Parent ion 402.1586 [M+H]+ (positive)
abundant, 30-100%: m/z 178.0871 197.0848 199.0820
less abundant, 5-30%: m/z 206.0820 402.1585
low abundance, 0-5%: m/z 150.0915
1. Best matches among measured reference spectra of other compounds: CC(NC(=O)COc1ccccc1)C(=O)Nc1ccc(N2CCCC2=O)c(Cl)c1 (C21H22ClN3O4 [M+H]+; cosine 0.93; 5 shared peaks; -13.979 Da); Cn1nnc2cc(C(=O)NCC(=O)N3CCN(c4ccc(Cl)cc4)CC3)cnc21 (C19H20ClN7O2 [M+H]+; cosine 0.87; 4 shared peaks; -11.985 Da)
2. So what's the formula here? C21H24ClN3O3
3. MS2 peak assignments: 206.0820 C11H12NO3+; 197.0848 C10H14ClN2+; 178.0871 C10H12NO2+
4. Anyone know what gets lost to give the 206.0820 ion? C10H13ClN2
5. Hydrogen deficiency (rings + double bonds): 11
6. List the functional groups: amide; aniline nitrogen; benzene ring; piperazine; aryl chloride
7. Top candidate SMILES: CC(NC(=O)COc1ccccc1)C(=O)N1CCN(c2cccc(Cl)c2)CC1
8. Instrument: Bruker timsTOF Pro 2
9. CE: 20 eV
10. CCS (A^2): 196.7
